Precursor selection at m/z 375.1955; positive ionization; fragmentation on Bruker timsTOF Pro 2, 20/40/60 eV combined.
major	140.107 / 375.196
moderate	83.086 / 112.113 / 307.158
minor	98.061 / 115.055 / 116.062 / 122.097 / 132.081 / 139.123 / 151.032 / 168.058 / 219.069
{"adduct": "[M+H]+", "neutral_mass": "374.1873", "precursor_ion": "C20H28ClN4O+", "formula": "C20H27ClN4O", "groups": "amide; tertiary amine; benzene ring; piperidine; pyrazole; aryl chloride", "smiles": "CC(NC(=O)C1CCN(C)C(C)C1)C(c1ccccc1Cl)n1cccn1"}
